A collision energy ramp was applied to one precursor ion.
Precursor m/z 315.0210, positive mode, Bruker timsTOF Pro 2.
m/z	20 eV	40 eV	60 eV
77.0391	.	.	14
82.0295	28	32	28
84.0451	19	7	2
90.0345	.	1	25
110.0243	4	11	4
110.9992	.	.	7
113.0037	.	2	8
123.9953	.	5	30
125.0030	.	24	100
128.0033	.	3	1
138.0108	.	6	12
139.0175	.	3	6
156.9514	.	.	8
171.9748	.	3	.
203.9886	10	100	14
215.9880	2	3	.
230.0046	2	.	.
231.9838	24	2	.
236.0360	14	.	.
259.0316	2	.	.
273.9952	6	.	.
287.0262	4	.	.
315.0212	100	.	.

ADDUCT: [M+H]+
FRAGMENTS: 231.9838 C8H7ClNO3S+; 203.9886 C7H7ClNO2S+; 138.0108 C7H5ClN+; 123.9953 C6H3ClN+; 110.0243 C5H4NO2+; 90.0345 C6H4N+; 84.0451 C4H6NO+; 82.0295 C4H4NO+
FORMULA: C12H11ClN2O4S
SMILES: Cc1cc(C(=O)Nc2ccc(Cl)c(S(C)(=O)=O)c2)on1
